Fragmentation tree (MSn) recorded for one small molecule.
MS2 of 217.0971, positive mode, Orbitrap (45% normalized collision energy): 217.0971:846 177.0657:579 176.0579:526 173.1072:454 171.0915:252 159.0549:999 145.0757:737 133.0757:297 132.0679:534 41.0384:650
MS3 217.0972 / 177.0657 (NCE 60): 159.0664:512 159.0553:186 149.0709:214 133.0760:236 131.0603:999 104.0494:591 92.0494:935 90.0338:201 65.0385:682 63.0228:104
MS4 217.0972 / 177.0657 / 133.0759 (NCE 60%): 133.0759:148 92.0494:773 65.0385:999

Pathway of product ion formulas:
C12H13N2O2+, minus C3H4 gives C9H9N2O2+, minus CO2 gives C8H9N2+
What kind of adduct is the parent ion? [M+H]+. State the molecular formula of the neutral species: C12H12N2O2. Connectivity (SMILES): Cc1nc2cc(C(=O)O)ccc2n1C1CC1.
